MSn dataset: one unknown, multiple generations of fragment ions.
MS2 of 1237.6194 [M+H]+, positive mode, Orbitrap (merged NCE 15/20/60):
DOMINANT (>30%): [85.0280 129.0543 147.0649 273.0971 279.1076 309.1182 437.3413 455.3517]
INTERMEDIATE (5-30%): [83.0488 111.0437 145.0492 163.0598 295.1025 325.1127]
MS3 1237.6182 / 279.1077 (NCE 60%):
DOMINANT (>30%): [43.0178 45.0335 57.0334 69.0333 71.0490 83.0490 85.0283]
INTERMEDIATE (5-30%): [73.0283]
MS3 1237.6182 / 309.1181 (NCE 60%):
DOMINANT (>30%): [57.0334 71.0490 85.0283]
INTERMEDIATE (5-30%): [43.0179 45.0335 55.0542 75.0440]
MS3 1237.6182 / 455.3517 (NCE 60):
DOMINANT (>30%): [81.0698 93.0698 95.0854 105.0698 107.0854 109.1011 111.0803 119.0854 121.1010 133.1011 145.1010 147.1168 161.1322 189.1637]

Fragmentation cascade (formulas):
C59H97O27+, minus C48H78O19 gives C11H19O8+
C59H97O27+, minus C47H76O18 gives C12H21O9+
Give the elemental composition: C59H96O27
To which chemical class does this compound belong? Lipids and lipid-like molecules / Prenol lipids
Putative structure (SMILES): OC1C(COC2OC(CO)C(O)C(O)C2O)OC(OC(=O)C23CCC(C)(C)CC2C2=CCC4C5(C)CCC(OC6OCC(O)C(O)C6OC6OC(C)C(O)C(OC7OC(CO)C(O)C(O)C7O)C6O)C(C)(CO)C5CCC4(C)C2(C)CC3)C(O)C1O
Putative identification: Macranthoidin A
